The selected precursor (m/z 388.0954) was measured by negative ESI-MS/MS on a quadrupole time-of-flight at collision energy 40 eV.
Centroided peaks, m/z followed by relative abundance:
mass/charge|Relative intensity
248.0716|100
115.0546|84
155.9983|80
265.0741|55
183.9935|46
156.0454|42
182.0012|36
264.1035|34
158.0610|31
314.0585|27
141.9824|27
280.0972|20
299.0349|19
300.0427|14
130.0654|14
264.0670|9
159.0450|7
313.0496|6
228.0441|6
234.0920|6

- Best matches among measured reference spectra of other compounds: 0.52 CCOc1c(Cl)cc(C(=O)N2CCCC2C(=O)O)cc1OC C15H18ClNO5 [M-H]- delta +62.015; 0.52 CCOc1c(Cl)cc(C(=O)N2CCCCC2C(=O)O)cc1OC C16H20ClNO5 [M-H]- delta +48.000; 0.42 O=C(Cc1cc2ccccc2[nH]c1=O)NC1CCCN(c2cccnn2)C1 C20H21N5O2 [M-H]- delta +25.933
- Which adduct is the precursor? [M-H]-
- Anyone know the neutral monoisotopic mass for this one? 389.1030
- What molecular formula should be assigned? C20H20ClNO5
- Looking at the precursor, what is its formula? C20H19ClNO5-
- Interpreted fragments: 183.9935 C8H5ClO3-, 155.9983 C7H5ClO2-, 115.0546 C9H7-
- Which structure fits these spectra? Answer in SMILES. CCOc1c(Cl)cc(C(=O)NC2(C(=O)O)Cc3ccccc3C2)cc1OC
- Can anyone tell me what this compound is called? 2-(3-chloro-4-ethoxy-5-methoxybenzamido)-2,3-dihydro-1H-indene-2-carboxylic acid
